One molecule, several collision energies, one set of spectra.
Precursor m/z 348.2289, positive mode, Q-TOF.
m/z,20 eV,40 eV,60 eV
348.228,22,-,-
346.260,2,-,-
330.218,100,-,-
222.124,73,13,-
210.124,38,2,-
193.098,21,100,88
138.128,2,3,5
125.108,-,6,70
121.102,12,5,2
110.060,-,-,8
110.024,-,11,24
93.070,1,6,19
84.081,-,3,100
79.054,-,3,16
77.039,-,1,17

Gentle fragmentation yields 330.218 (C19H28N3O2+) as the main ion, while stronger fragmentation makes 84.081 (C5H10N+) the main ion.
1. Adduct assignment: [M+H]+
2. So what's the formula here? C19H29N3O3
3. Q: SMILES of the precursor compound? O=c1[nH]c(C(C)(C)C)nc(C)c1C(=O)N1CCC2(O)CCCCC2C1
